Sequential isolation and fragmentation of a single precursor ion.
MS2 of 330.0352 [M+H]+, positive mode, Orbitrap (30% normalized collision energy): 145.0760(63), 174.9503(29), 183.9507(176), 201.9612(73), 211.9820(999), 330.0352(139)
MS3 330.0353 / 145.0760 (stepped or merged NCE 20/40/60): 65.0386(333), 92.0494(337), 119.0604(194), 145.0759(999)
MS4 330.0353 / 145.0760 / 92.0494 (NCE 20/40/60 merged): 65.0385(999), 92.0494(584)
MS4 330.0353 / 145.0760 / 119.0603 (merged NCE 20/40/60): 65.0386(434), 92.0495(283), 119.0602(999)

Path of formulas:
C14H13BrN5+, minus C5H4BrN3 gives C9H9N2+, minus C3H3N gives C6H6N+
C14H13BrN5+, minus C5H4BrN3 gives C9H9N2+, minus C2H2 gives C7H7N2+
Formula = C14H12BrN5
Smiles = Brc1cnc(N2CC(n3cnc4ccccc43)C2)nc1
